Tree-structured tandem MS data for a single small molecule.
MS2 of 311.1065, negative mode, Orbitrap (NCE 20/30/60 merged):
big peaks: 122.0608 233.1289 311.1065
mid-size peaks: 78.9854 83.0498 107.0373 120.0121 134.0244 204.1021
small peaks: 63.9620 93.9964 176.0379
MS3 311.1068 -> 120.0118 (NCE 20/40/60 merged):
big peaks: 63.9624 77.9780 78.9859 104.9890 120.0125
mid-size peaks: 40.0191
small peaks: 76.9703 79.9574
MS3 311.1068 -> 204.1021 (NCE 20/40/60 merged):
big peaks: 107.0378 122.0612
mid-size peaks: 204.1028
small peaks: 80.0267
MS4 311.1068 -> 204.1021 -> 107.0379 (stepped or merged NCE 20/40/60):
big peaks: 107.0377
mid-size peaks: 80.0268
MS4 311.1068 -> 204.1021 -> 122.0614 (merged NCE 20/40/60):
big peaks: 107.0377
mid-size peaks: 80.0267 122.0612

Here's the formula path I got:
C14H19N2O4S- -(C11H13NO2)-> C3H6NO2S-
C14H19N2O4S- -(C2H5NO2S)-> C12H14NO2- -(C6H9O)-> C6H5NO-
C14H19N2O4S- -(C2H5NO2S)-> C12H14NO2- -(C5H6O)-> C7H8NO-
Ionized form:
[M-H]-
What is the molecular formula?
C14H20N2O4S
Compound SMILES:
COc1ccccc1NC(=O)C1CCCN(S(C)(=O)=O)C1
Putative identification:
N-(2-methoxyphenyl)-1-(methylsulfonyl)piperidine-3-carboxamide
